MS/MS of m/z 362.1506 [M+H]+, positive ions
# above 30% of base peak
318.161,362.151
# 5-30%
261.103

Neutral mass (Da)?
361.1438
Which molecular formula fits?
C18H20FN3O4
Calculated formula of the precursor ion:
C18H21FN3O4+
What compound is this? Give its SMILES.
CC1COc2c(N3CCN(C)CC3)c(F)cc3c(=O)c(C(=O)O)cn1c23
What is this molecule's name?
Levofloxacin
Reported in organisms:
Streptomyces hygroscopicus
Which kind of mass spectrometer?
Orbitrap ID-X
Energy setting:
NCE 20%
